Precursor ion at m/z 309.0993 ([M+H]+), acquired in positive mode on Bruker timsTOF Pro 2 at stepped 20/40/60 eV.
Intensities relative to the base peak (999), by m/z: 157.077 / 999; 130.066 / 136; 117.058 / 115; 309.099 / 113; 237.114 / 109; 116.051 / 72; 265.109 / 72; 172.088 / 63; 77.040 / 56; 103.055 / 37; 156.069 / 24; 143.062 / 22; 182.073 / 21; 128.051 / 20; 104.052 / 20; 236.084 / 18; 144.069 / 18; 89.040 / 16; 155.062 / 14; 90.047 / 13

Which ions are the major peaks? 265.109 C15H13N4O+; 157.077 C10H9N2+; 77.040 C6H5+
Key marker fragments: 77.040 = phenyl
What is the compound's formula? C16H12N4O3
Double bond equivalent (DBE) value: 13
Candidate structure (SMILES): c1(-n2ccc(Cn3nc(-c4ccco4)oc3=O)n2)ccccc1
Q: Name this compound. 5-(furan-2-yl)-3-[(1-phenyl-1H-pyrazol-3-yl)methyl]-2,3-dihydro-1,3,4-oxadiazol-2-one
